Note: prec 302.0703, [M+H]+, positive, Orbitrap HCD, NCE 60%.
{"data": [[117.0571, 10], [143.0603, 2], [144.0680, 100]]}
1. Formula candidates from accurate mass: C13H11N5O2S (-1.1 ppm), C14H17Cl2NO2 (-2.0 ppm), C13H8F5N3 (-2.7 ppm), C21H7N3 (-3.2 ppm); 24 CHNOPSFCl formulas within 5 ppm
2. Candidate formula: C13H11N5O2S
3. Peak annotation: 144.0680 C9H8N2+
4. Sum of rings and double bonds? 11
5. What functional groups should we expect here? aniline nitrogen, sulfonamide, benzene ring, pyridine, pyrimidine
6. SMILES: Nc1ncc(S(=O)(=O)Nc2cccc3cccnc23)cn1
